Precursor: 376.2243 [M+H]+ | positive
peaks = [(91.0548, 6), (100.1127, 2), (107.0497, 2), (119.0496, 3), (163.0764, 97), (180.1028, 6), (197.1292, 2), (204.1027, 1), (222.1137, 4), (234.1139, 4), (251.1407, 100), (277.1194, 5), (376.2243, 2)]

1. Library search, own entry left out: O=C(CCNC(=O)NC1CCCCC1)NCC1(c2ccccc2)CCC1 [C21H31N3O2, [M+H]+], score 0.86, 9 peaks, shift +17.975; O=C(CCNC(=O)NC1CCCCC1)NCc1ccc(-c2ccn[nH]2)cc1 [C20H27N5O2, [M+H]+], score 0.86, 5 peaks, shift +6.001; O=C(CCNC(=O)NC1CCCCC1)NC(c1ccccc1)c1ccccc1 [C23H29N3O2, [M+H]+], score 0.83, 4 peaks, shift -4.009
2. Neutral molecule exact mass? 375.2158
3. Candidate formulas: C18H34NO5P (-1.2 ppm), C20H29N3O4 (+3.2 ppm), C10H27F2N9O4 (+4.3 ppm), C13H26FN9O3 (+7.4 ppm), C18H28F3N3O2 (+9.8 ppm); 40 CHNOPSFCl formulas within 10 ppm
4. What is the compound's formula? C20H29N3O4
5. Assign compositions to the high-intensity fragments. 277.1194 C14H17N2O4+; 251.1407 C13H19N2O3+; 234.1139 C13H16NO3+; 222.1137 C12H16NO3+; 180.1028 C10H14NO2+; 163.0764 C10H11O2+; 119.0496 C8H7O+; 91.0548 C7H7+
6. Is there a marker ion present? 91.0548 = benzyl/tropylium
7. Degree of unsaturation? 8
8. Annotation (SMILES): C(CC(=O)NCCc1ccc2c(c1)OCCO2)NC(=O)NC1CCCCC1
9. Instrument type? Bruker timsTOF Pro 2
10. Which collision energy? stepped 20/40/60 eV
11. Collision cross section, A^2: 195.8
